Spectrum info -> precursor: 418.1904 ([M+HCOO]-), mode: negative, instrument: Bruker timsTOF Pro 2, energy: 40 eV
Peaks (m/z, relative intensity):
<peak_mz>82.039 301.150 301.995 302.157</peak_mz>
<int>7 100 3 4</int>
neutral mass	373.1914
formula	C19H24FN5O2
smiles	NC(=O)CCn1ccc(NC(=O)C2CCCN(Cc3cccc(F)c3)C2)n1
